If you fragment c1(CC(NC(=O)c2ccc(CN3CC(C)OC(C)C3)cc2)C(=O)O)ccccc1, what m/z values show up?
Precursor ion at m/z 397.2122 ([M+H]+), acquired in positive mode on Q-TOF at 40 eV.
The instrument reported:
m/z 91.0549 = 5%; 106.0657 = 58%; 114.0922 = 4%; 118.0420 = 9%; 134.0608 = 100%; 147.0682 = 6%; 181.1015 = 6%; 209.0962 = 3%; 236.1076 = 4%; 238.1233 = 24%; 254.1180 = 4%; 282.1131 = 7%
